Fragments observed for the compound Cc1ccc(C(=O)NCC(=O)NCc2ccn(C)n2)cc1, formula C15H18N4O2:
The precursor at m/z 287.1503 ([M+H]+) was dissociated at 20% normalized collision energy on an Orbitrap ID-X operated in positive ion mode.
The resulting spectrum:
strong (>30%): 95.0603 [C5H7N2+] 112.0869 [C5H10N3+]
medium (5-30%): 119.0491 [C8H7O+] 176.0708 [C10H10NO2+] 269.1402 [C15H17N4O+]
weak (<5%): 148.0757 [C9H10NO+]
